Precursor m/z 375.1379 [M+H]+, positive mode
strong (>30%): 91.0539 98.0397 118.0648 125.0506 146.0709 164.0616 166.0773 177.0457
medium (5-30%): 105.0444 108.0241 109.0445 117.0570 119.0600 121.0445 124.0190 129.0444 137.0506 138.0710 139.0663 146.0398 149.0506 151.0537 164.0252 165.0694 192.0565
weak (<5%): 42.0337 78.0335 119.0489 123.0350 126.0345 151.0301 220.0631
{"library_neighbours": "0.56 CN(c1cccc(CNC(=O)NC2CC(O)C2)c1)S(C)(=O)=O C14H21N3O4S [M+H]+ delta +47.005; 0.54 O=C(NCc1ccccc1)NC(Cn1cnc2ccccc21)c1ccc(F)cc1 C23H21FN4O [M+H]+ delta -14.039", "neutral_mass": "374.1303", "formula": "C17H16F2N6O2", "precursor_ion": "C17H17F2N6O2+", "diagnostic_ions": "109.0445 = fluorobenzyl, 91.0539 = benzyl/tropylium", "smiles": "Cc1nnnn1-c1cc(NC(=O)NCC(O)c2ccc(F)cc2)ccc1F", "instrument": "Orbitrap ID-X", "collision_energy": "NCE 60%"}
